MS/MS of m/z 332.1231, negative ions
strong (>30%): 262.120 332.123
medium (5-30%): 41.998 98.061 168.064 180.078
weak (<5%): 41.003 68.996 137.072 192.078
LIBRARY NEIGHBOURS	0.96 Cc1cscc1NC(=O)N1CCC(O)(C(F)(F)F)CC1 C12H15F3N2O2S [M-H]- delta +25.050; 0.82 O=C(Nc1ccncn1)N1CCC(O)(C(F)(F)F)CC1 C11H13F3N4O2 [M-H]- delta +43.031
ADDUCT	[M-H]-
CANDIDATE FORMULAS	C10H24ClN3O7 (+0.3 ppm), C14H18F3N3O3 (+1.1 ppm), C9H22ClF2N7S (-3.1 ppm); 27 CHNOPSFCl formulas within 5 ppm
FORMULA	C14H18F3N3O3
SMILES	c1(NC(=O)N2CCC(O)(C(F)(F)F)CC2)cc(C)cnc1OC
INSTRUMENT	Orbitrap ID-X
COLLISION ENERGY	NCE 15%
